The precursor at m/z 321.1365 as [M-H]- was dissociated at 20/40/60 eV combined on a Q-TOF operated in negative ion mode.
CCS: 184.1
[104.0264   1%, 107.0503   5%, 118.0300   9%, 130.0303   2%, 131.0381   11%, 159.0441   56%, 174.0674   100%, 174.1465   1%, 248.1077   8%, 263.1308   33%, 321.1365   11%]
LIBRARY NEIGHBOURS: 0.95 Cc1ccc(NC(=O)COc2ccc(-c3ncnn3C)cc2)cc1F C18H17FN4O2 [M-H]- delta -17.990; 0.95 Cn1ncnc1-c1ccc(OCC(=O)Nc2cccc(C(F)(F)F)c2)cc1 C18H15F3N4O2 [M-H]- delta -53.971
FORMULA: C18H18N4O2
GROUPS: amide, benzene ring
SMILES: Cc1cccc(NC(=O)COc2ccc(-c3ncnn3C)cc2)c1
NAME: 2-[4-(1-methyl-1H-1,2,4-triazol-5-yl)phenoxy]-N-(3-methylphenyl)acetamide
